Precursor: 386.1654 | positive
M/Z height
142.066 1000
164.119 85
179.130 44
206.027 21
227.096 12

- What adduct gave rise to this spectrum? [M+H]+
- Candidate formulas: C15H26ClF2N3O4 (+0.3 ppm), C17H28N3O3PS (-2.0 ppm), C19H23N5O2S (+2.3 ppm), C17H25FN3O4P (+3.8 ppm); 87 CHNOPSFCl formulas within 10 ppm
- What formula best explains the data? C19H23N5O2S
- Compute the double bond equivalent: 11
- Structure, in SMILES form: CC(C)c1nc2n(n1)CCCC2NS(=O)(=O)Cc1cccc2cccnc12
- What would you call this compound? N-[2-(propan-2-yl)-5H,6H,7H,8H-[1,2,4]triazolo[1,5-a]pyridin-8-yl]-1-(quinolin-8-yl)methanesulfonamide
- Which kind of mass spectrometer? Bruker timsTOF Pro 2
- Energy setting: 40 eV
- Collision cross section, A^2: 186.1
